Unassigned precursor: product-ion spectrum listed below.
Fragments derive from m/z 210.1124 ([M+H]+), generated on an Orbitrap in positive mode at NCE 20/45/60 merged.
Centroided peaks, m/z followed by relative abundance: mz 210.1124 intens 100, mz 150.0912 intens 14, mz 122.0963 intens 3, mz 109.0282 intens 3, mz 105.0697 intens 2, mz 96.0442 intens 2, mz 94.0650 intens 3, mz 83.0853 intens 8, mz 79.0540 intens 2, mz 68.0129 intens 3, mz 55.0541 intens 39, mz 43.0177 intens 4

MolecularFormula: C11H15NO3
Structure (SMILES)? Cc1onc(C2CCCCC2)c1C(=O)O
